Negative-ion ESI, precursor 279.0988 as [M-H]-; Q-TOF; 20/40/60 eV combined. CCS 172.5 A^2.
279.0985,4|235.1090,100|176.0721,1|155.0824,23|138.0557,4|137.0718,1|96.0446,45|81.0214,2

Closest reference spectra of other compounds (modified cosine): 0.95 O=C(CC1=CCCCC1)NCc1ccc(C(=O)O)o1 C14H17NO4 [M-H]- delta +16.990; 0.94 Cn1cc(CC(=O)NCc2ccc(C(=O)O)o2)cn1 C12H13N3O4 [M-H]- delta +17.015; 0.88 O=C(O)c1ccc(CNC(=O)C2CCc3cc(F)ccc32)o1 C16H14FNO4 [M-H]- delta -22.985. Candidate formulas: C13H16N2O5 (+0.6 ppm), C19H14F2 (-1.0 ppm), C13H19ClF2O2 (+6.8 ppm); 25 CHNOPSFCl formulas within 10 ppm. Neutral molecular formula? C13H16N2O5. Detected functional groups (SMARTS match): carboxylic acid; amide; lactam; furan. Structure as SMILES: CN1CCC(C(=O)NCc2ccc(C(=O)O)o2)CC1=O. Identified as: 5-{[(1-methyl-2-oxopiperidin-4-yl)formamido]methyl}furan-2-carboxylic acid.
